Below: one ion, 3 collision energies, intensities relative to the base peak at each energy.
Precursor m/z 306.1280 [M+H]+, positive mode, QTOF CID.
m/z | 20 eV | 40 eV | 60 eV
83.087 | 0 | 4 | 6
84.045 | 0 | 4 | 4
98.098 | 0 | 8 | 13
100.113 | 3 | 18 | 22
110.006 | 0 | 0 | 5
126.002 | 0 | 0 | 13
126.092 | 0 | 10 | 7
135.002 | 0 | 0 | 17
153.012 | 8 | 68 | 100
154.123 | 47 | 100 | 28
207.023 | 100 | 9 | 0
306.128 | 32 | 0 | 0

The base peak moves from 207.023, C9H7N2O2S+, at the lowest energy to 153.012, C6H5N2OS+, at the highest.
1. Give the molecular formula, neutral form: C15H19N3O2S
2. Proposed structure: C(Cn1cnc2sccc2c1=O)C(=O)N1CCCCC1C
